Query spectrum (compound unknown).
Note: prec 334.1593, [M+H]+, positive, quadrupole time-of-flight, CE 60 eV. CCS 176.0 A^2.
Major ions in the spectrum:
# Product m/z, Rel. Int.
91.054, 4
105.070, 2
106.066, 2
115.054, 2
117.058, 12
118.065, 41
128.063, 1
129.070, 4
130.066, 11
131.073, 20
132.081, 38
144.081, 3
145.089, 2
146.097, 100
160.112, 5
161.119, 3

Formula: C17H23N3O2S
Smiles: CCn1cc(S(=O)(=O)N2CCCC(C)c3ccccc32)nc1C
